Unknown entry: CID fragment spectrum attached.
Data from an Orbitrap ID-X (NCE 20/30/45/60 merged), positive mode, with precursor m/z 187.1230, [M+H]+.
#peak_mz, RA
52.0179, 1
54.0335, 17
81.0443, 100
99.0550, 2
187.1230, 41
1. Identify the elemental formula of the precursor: C12H15N2+
2. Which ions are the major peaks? 81.0443 C4H5N2+
3. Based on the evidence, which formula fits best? C12H14N2
4. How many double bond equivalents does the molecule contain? 7
5. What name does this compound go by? Detomidine
6. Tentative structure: Cc1cccc(Cc2cnc[nH]2)c1C
